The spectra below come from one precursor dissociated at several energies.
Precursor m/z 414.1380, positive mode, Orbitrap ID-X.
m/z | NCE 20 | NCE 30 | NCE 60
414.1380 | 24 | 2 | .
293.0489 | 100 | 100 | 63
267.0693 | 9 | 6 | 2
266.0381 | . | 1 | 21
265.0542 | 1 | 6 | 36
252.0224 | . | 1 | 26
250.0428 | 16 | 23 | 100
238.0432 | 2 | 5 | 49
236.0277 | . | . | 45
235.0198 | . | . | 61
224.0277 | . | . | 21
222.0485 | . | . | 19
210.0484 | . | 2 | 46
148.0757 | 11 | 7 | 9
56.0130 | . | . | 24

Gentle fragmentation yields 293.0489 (C14H11ClFN2O2+) as the main ion, while stronger fragmentation makes 250.0428 (C13H10ClFNO+) the main ion.
Adduct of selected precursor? [M+H]+
MS2 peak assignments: 293.0489 C14H11ClFN2O2+; 265.0542 C13H11ClFN2O+; 250.0428 C13H10ClFNO+; 238.0432 C12H10ClFNO+; 236.0277 C12H8ClFNO+; 224.0277 C11H8ClFNO+; 222.0485 C12H10ClFN+; 210.0484 C11H10ClFN+
Q: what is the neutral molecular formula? C22H21ClFN3O2
Output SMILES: Cc1ccc(C)c(NC(=O)N2CCc3c(c(=O)c4ccc(Cl)c(F)c4n3C)C2)c1
